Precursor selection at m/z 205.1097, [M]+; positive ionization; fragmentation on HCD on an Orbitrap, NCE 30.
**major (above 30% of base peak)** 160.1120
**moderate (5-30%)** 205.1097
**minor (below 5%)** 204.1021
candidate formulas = C12H15NO2 (-0.1 ppm), C5H15N7S (-3.5 ppm), C7H16ClN5 (+4.0 ppm)
formula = C12H15NO2
fragments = 160.1120 C11H14N+
smiles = CN1CCCc2cc(CC(=O)O)ccc21
